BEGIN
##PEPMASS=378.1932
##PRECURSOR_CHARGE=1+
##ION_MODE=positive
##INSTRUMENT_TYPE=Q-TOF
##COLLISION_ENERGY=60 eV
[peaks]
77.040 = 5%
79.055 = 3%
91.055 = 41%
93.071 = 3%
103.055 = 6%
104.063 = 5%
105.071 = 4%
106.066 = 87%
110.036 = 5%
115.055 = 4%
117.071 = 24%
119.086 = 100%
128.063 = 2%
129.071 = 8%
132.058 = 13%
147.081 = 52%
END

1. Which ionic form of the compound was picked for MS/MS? [M+H]+
2. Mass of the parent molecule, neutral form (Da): 377.1852
3. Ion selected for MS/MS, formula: C21H24N5O2+
4. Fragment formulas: 147.081 C10H11O+; 129.071 C10H9+; 119.086 C9H11+; 117.071 C9H9+; 110.036 C4H4N3O+; 106.066 C7H8N+; 103.055 C8H7+; 91.055 C7H7+
5. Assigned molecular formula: C21H23N5O2
6. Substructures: urea, benzene ring, pyridine, pyrazole
7. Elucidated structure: Cc1cccc2c1OCCC2NC(=O)Nc1ccn(CCc2ccncc2)n1
8. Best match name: 1-[(4R)-8-methyl-3,4-dihydro-2H-1-benzopyran-4-yl]-3-{1-[2-(pyridin-4-yl)ethyl]-1H-pyrazol-3-yl}urea
